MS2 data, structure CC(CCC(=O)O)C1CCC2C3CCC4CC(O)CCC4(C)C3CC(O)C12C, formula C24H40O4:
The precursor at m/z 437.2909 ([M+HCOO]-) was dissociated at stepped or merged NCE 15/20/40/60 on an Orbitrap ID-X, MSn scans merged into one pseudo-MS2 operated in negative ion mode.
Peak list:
{"mass": [327.268, 343.262, 345.278, 355.262, 391.284],
 "y": [3, 13, 29, 2, 100],
 "label": ["C23H35O-", "C23H35O2-", "C23H37O2-", "C24H35O2-", "C24H39O4-"]}
